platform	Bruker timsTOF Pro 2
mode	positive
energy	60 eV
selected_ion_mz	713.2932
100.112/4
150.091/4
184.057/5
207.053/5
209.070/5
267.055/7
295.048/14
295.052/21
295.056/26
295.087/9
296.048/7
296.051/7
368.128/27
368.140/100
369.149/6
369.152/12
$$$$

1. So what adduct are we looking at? [2M+Na]+
2. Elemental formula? C18H23N3O2S
3. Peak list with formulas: 368.140 C18H23N3NaO2S+, 207.053 C11H8N2NaO+, 100.112 C6H14N+
4. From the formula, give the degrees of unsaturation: 9
5. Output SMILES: c1(SC(C)C(=O)N(C)C(C)C)nc(=O)c(C)c(-c2ccccc2)[nH]1
6. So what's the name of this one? N-methyl-2-[(5-methyl-4-oxo-6-phenyl-1,4-dihydropyrimidin-2-yl)sulfanyl]-N-(propan-2-yl)propanamide
